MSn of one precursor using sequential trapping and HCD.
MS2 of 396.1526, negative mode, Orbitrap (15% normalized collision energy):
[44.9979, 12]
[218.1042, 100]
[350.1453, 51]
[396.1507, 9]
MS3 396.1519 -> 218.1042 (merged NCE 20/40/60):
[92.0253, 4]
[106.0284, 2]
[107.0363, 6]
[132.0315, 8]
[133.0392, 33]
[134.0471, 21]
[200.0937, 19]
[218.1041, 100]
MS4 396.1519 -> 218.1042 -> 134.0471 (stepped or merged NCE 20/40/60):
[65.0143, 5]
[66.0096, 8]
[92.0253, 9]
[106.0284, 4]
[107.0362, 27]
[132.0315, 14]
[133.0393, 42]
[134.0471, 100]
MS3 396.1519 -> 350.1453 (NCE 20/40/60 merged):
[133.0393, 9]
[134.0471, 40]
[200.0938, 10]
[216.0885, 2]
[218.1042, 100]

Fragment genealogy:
C16H22N5O7- -(C6H10O6)-> C10H12N5O- -(C5H8O)-> C5H4N5-
C16H22N5O7- -(CH2O2)-> C15H20N5O5-
Ionization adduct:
[M+HCOO]-
What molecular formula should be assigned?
C15H21N5O5
What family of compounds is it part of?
Purine nucleosides
Output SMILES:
OCC1OC(n2cnc3c(NC4CCCC4O)ncnc32)C(O)C1O
Library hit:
N-2-Hydroxycyclopentyladenosine
